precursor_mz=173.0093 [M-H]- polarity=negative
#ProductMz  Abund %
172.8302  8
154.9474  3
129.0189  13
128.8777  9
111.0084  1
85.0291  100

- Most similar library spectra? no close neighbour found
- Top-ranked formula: C6H6O6
- Assigned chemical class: Carboxylic acids and derivatives / Tricarboxylic acids and derivatives
- NPClassifier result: Fatty acids > Fatty Acids and Conjugates > Dicarboxylic acids
- What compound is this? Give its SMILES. O=C(O)C=C(CC(=O)O)C(=O)O
- From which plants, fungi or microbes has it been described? Oryza sativa, Homo sapiens, among others
- Instrument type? Orbitrap ID-X
- Energy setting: NCE 20
